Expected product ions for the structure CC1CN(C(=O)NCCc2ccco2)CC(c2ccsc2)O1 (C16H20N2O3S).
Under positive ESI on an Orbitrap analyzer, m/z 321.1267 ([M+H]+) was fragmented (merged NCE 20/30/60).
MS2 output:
58.0651 12 C3H8N+
67.0539 7 C5H7+
86.0600 21 C4H8NO+
95.0489 10 C6H7O+
97.0104 28 C5H5S+
99.0261 4 C5H7S+
111.0260 23 C6H7S+
136.0213 4 C7H6NS+
139.0576 5 C8H11S+
149.0419 4 C9H9S+
166.0686 26 C9H12NS+
184.0792 100 C9H14NOS+
221.0746 5 C11H13N2OS+
239.0850 10 C11H15N2O2S+
321.1263 4 C16H21N2O3S+
